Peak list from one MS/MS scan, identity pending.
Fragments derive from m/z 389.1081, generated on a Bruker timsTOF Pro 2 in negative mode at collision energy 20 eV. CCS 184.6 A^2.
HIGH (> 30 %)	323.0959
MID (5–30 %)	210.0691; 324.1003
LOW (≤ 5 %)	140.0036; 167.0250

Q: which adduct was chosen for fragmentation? [M+HCOO]-
What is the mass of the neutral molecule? 344.1103
Neutral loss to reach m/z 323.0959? CH3FO2
Top-ranked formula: C16H19ClF2N2O2
Structural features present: urea; benzene ring; morpholine; aryl chloride
Elucidated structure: CC1C(c2cccc(Cl)c2)OCCN1C(=O)NC1CC1C(F)F
Which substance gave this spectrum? (2RS&,3RS&)-2-(3-chlorophenyl)-N-[(1RS,2SR)-2-(difluoromethyl)cyclopropyl]-3-methylmorpholine-4-carboxamide
